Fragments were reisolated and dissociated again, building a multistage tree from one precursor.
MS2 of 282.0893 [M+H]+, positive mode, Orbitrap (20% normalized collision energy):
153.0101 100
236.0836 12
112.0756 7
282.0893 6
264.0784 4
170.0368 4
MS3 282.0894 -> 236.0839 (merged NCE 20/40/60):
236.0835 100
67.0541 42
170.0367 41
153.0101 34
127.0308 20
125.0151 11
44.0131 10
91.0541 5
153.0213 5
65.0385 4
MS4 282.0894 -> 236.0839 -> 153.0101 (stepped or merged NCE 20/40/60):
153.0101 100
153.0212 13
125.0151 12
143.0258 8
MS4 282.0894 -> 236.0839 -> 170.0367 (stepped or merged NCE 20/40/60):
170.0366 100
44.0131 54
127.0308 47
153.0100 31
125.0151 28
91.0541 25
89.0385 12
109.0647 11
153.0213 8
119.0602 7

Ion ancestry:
C14H17ClNO3+ -(CH2O2)-> C13H15ClNO+ -(C5H9N)-> C8H6ClO+
C14H17ClNO3+ -(CH2O2)-> C13H15ClNO+ -(C5H6)-> C8H9ClNO+
Q: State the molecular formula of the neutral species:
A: C14H16ClNO3
Q: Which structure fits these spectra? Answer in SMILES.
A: Cc1ccc(C(=O)NC2CCC(C(=O)O)C2)cc1Cl
